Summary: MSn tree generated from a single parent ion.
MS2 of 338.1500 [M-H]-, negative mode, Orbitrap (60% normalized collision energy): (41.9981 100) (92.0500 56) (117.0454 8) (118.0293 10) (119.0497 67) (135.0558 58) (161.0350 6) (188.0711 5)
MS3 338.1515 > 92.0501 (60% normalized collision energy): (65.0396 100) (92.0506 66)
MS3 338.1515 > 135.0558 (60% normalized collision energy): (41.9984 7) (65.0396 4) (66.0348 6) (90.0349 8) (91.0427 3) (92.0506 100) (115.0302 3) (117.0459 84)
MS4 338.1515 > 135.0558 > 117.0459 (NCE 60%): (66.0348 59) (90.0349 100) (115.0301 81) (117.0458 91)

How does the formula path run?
C19H20N3O3- -(C13H14N2O3)-> C6H6N-
C19H20N3O3- -(C12H13NO2)-> C7H7N2O- -(H2O)-> C7H5N2-
- Which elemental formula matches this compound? C19H21N3O3
- Elucidated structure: c1(NC(=O)N2CCC(c3ccc(OC)cc3)C2)ccc(C(N)=O)cc1
